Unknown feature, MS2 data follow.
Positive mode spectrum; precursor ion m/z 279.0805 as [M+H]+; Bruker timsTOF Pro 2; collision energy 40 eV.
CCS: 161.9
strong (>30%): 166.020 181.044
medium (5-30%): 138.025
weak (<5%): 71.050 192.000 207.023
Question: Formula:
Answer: C13H14N2O3S
Question: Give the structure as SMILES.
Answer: COc1ccc2nc(NC(=O)C3CCCO3)sc2c1
